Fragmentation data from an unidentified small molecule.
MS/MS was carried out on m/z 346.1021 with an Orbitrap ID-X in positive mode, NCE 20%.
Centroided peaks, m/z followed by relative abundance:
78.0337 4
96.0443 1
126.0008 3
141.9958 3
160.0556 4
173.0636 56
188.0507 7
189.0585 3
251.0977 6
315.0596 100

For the [M+H]+ case the neutral comes to 346.1021 - 1.0073 = 345.0948 Da.
Formula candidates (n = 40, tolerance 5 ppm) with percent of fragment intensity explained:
C8H18F2N7O2PS 0.0 ppm, 100%
C17H16FN3O2S +0.3 ppm, 100%
C9H18ClF2N7OS -0.6 ppm, 100%
C14H17F2N3O3S -3.0 ppm, 100%
Both C17H16FN3O2S and C14H17F2N3O3S account for the product ions equally. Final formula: C17H16FN3O2S (+0.3 ppm, RDBE 11).
Proposed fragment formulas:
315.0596 C16H12FN2O2S+, loss of methylamine (CH5N)
160.0556 C10H7FN+, loss of C7H10N2O2S
78.0337 C5H4N+, loss of C12H13FN2O2S
Fragmentation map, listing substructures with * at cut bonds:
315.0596 *Cc1cc(-c2ccccc2F)n(S(=O)(=O)c2cccnc2)c1
160.0556 *c1cc(-c2ccccc2F)n(*)c1
78.0337 *c1cccnc1
What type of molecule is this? Organoheterocyclic compounds > Pyrroles > Substituted pyrroles
Pretty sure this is Vonoprazan, C17H16FN3O2S, SMILES CNCc1cc(-c2ccccc2F)n(S(=O)(=O)c2cccnc2)c1.
